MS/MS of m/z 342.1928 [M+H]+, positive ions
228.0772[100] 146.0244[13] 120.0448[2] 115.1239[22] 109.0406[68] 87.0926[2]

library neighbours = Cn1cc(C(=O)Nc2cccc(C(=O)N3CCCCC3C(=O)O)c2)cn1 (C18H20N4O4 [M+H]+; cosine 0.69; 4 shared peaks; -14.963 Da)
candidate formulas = C18H23N5O2 (+1.0 ppm), C13H26F3N5S (-1.7 ppm), C15H27ClF3N3 (+2.8 ppm), C17H27NO6 (+4.9 ppm); 32 CHNOPSFCl formulas within 10 ppm
formula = C18H23N5O2
fragments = 228.0772 C12H10N3O2+, 146.0244 C8H4NO2+, 115.1239 C6H15N2+, 109.0406 C5H5N2O+
rdbe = 10
groups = amide, tertiary amine, benzene ring, pyrazole
smiles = Cc1cc(C(=O)Nc2ccccc2C(=O)N2CCCN(C)CC2)[nH]n1
instrument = Bruker timsTOF Pro 2
collision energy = 40 eV
ccs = 178.8
